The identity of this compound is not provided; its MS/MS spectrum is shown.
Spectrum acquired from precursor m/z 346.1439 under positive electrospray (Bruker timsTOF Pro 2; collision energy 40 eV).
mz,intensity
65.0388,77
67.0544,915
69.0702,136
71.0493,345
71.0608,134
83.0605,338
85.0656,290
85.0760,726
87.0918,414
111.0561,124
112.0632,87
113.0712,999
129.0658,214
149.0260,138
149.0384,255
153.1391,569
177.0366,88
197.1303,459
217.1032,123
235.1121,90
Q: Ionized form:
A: [M+H]+
Q: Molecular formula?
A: C14H23N3O5S
Q: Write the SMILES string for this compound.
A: O=C(NC1CC1)C(=O)N1CCN(S(=O)(=O)CC2CCCO2)CC1
Q: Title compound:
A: N-cyclopropyl-2-oxo-2-{4-[(oxolan-2-yl)methanesulfonyl]piperazin-1-yl}acetamide
